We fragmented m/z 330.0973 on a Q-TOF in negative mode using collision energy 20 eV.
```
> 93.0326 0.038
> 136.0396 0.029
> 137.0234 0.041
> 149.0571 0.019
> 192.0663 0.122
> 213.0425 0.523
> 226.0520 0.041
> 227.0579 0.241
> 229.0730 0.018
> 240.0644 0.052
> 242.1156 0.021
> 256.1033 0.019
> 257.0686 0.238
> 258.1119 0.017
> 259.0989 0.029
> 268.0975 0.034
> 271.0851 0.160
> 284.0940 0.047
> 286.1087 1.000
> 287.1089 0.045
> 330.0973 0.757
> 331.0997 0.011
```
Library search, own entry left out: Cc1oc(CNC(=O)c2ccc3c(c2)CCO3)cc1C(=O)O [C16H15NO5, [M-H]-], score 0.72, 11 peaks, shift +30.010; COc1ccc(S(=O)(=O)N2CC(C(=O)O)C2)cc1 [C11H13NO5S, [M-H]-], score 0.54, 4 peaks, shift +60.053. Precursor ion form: [M-H]-. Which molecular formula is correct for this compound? C17H17NO6. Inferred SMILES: Cc1oc(CNC(=O)c2ccc3c(c2)OCCCO3)cc1C(=O)O.
